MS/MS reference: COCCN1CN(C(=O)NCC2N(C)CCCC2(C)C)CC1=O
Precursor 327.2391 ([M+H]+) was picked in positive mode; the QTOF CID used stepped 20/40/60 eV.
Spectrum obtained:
W up to 5%: 109.1016 | M 5 to 30%: 88.0764 140.1437 | S over 30%: 183.1497 327.2398
Ion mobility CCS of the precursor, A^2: 185.8
